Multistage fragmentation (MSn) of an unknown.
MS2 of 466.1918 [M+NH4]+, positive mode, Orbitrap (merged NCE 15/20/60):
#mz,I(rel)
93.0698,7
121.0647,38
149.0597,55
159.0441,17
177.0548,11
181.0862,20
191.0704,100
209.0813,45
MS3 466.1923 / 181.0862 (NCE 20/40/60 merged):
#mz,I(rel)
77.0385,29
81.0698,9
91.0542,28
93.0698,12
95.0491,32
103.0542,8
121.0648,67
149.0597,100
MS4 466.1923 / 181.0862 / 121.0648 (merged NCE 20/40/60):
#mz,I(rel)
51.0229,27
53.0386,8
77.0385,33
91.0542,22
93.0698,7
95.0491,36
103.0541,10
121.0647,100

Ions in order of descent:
C19H32NO12+, minus C9H19NO9 gives C10H13O3+, minus C2H4O2 gives C8H9O+
Question: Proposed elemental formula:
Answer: C19H28O12
Question: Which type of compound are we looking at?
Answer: Terpene glycosides
Question: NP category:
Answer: Terpenoids / Monoterpenoids / Iridoids monoterpenoids
Question: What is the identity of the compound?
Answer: 8-O-Acetyl shanzhiside methyl ester
Question: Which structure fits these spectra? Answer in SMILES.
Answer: COC(=O)C1=COC(OC2OC(CO)C(O)C(O)C2O)C2C1C(O)CC2(C)OC(C)=O
